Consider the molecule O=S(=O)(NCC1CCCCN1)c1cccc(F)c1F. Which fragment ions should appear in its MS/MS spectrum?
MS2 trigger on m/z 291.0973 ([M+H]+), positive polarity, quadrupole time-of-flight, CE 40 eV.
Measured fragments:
M/Z,intensity %
68.0492,2
69.0699,6
70.0651,10
77.0384,4
79.0542,18
81.0697,37
82.0647,3
84.0807,36
96.0809,8
98.0965,100
113.0201,21
141.0261,8
176.9823,50
178.9769,2
206.0091,5
291.0969,9
Ion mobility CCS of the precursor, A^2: 160.7
